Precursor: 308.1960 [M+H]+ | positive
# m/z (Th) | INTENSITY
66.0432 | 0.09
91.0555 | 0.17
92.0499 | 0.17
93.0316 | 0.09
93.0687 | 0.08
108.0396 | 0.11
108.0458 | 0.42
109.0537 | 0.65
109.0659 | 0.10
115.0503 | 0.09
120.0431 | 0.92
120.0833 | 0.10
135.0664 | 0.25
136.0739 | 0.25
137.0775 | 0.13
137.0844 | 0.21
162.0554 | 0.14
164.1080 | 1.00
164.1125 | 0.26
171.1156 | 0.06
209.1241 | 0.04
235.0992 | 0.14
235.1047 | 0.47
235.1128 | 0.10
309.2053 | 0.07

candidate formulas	C10H26N7O2P (+0.5 ppm), C14H27F2N3S (-2.1 ppm), C16H25N3O3 (-2.8 ppm), C16H28ClF2N (+2.9 ppm), C14H24F3N3O (+5.1 ppm); 14 CHNOPSFCl formulas within 10 ppm
formula	C16H25N3O3
fragments	164.1080 C10H14NO+; 109.0537 C6H7NO+; 108.0458 C6H6NO+
rdbe	6
groups	amide, imide, aniline nitrogen, urea, benzene ring
smiles	CCOc1ccccc1NC(C)C(=O)NC(=O)NC(C)(C)C
instrument	Bruker timsTOF Pro 2
collision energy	stepped 20/40/60 eV
ccs	178.1
